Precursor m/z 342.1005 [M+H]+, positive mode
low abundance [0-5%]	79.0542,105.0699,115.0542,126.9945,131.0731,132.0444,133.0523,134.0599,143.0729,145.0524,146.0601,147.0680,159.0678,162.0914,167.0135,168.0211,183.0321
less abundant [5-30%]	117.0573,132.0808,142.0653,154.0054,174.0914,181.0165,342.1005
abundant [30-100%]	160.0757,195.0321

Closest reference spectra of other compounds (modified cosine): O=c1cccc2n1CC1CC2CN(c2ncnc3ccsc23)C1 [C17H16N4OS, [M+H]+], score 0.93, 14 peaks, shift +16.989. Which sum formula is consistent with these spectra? C18H16ClN3O2. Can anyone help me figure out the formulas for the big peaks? 195.0321 C9H8ClN2O+; 160.0757 C10H10NO+; 154.0054 C7H5ClNO+; 132.0808 C9H10N+; 117.0573 C8H7N+. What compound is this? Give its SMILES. O=c1cccc2n1CC1CC2CN(c2nc3ccc(Cl)cc3o2)C1. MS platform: Orbitrap ID-X. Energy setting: 60% (normalized).
